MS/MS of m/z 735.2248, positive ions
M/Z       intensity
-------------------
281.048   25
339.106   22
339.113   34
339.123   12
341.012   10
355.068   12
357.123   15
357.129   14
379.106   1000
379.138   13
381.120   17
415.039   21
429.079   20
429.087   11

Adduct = [2M+Na]+
Formula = C19H17FN2O4
Fragments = 379.106 C19H17FN2NaO4+
Instrument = Bruker timsTOF Pro 2
Collision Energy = 40 eV
Ccs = 249.7
